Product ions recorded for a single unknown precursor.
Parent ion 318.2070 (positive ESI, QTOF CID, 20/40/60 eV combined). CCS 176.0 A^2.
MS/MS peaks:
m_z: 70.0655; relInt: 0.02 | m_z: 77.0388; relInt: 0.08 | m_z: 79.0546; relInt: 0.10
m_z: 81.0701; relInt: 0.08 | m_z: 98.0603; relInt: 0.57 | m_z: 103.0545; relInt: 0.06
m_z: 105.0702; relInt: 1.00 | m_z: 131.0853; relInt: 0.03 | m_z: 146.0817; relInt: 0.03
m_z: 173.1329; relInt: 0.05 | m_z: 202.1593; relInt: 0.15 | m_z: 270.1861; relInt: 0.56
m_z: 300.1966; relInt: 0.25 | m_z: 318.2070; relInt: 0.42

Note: [M+H]+ assumed; M = 318.2070 - 1.0073 = 317.1997 Da.
Considering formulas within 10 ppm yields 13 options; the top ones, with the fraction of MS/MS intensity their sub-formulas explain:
C12H27N7OS -0.2 ppm, 70%
C19H27NO3 +2.0 ppm, 99%
C13H28N5O2P +5.2 ppm, 67%
C12H24FN7O2 +6.8 ppm, 70%
C14H25F2N5O -9.4 ppm, 82%
Fragment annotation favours C19H27NO3, with a +2.0 ppm error and RDBE of 7.
With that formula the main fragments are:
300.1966 C19H26NO2+, loss of water (H2O)
270.1861 C18H24NO+, loss of CH4O2
202.1593 C14H20N+, loss of C5H8O3
105.0702 C8H9+, loss of C11H19NO3
98.0603 C5H8NO+, loss of C14H20O2
Observed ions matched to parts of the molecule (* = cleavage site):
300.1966 *C1(C(=O)NCC2(c3cccc(C)c3)CCCC2)CCOCC1
The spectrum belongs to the C19H27NO3 compound Cc1cccc(C2(CNC(=O)C3(O)CCOCC3)CCCC2)c1.
